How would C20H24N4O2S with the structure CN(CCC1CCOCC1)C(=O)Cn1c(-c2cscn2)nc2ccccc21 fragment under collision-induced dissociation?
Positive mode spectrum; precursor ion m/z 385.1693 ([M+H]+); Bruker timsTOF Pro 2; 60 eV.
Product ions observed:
# major (>30%)
187.033 214.044
# moderate (5-30%)
129.046 143.061 170.072
# minor (<5%)
102.035 181.064
Collision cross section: 191.6
